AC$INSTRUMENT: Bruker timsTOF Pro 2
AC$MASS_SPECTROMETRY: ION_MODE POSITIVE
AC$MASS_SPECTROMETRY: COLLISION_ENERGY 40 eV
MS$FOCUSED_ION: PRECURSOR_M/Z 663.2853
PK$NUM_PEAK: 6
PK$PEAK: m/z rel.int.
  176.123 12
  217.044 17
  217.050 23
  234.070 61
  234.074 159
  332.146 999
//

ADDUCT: [2M+H]+
FORMULA: C16H20F3NO3
FRAGMENTS: 234.074 C10H11F3NO2+
RDBE: 6
GROUPS: amide, alcohol, benzene ring, trifluoromethyl
SMILES: C(=O)(NC1CCC(O)CC1)c1ccc(COCC(F)(F)F)cc1
